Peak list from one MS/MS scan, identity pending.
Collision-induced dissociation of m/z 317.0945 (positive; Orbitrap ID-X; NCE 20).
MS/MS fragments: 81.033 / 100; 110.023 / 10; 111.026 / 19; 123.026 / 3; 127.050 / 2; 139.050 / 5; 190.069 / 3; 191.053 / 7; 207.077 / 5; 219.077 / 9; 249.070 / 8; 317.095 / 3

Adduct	[M+H]+
Neutral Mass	316.0882
Precursor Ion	C16H17N2O3S+
Fragments	111.026 C6H7S+; 110.023 C5H4NO2+; 81.033 C5H5O+
Formula	C16H16N2O3S
Rdbe	10
Groups	amide, furan, thiophene
Smiles	Cc1oncc1C(=O)N(CCc1cccs1)Cc1ccoc1
